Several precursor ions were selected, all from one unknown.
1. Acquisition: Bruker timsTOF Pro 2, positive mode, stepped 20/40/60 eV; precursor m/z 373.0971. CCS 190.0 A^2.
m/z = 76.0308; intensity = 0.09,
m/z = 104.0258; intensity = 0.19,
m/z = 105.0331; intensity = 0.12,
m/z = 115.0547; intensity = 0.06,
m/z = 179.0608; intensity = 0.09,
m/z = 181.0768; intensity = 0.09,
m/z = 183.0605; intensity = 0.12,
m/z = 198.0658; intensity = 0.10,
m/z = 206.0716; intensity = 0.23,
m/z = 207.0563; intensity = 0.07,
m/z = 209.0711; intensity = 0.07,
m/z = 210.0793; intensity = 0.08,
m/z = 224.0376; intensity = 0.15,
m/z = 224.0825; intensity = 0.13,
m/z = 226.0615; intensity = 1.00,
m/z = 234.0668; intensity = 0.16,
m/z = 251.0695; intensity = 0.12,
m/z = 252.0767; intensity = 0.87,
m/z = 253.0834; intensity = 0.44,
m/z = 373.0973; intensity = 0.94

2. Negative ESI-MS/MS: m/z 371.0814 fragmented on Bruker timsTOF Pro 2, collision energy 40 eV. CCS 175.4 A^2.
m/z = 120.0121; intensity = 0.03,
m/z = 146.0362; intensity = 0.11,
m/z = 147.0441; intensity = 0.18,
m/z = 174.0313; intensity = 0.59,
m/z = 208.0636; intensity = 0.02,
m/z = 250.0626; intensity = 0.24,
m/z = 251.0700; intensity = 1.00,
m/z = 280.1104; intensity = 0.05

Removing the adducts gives 372.0898 from 373.0971 as [M+H]+, 372.0887 from 371.0814 as [M-H]-.
Which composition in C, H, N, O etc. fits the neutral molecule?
C17H16N4O4S
For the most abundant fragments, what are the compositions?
from the [M+H]+ precursor, 252.0767 C14H10N3O2+; 234.0668 C14H8N3O+; 224.0825 C13H10N3O+; 224.0376 C10H10NO3S+; 206.0716 C13H8N3+
Top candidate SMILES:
O=C(Nc1ccc2[nH]c(=O)[nH]c2c1)c1cccc(S(=O)(=O)NC2CC2)c1
